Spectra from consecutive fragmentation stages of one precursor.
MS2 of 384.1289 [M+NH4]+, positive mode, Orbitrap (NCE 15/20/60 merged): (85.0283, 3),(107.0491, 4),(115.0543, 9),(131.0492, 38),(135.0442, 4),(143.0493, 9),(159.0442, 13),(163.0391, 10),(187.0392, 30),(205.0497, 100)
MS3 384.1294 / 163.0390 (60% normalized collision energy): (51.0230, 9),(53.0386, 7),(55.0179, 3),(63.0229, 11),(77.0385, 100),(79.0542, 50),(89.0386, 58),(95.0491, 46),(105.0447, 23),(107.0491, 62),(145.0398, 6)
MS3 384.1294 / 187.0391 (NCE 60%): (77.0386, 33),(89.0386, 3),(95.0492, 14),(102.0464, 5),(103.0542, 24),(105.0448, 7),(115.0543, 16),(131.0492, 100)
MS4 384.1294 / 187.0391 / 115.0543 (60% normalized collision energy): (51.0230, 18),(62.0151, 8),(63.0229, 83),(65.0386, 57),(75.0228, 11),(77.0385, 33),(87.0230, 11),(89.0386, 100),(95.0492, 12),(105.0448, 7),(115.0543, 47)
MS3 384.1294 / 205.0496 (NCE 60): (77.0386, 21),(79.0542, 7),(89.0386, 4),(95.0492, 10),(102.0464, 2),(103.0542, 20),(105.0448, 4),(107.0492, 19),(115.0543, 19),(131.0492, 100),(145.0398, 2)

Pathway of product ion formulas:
C17H22NO9+, minus C8H15NO6 gives C9H7O3+
C17H22NO9+, minus C6H15NO6 gives C11H7O3+, minus C2O3 gives C9H7+
C17H22NO9+, minus C6H13NO5 gives C11H9O4+
1. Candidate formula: C17H18O9
2. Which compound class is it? Organooxygen compounds / Carbohydrates and carbohydrate conjugates
3. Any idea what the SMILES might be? C(O)C1OC(Oc2c(C=CC(=O)O)ccc3occc23)C(O)C(O)C1O
